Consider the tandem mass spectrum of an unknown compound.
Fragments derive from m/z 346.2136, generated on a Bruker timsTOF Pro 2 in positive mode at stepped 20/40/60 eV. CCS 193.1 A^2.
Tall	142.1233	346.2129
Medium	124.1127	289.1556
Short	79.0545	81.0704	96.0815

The [M+H]+ assignment implies a neutral mass of 346.2136 - 1.0073 = 345.2063 Da.
26 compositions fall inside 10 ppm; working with C19H27N3O3 (+3.1 ppm; RDBE 8).
Main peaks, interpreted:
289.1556 C16H21N2O3+, loss of C3H7N
142.1233 C8H16NO+, loss of C11H12N2O2
124.1127 C8H14N+, loss of C11H14N2O3
This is N-cyclopropyl-2-{2-[3-(2-hydroxyethyl)piperidin-1-yl]acetamido}benzamide (C19H27N3O3): O=C(CN1CCCC(CCO)C1)Nc1ccccc1C(=O)NC1CC1
